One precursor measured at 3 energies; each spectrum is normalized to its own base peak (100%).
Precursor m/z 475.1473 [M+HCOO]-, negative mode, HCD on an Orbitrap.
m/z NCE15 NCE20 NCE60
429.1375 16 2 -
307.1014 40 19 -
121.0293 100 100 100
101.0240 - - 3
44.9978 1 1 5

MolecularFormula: C19H26O11. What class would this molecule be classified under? Organooxygen compounds / Carbohydrates and carbohydrate conjugates. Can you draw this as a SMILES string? O=C(OCC1OC(OC2COC(CO)C(O)C2O)C(O)C(O)C1O)c1ccccc1.
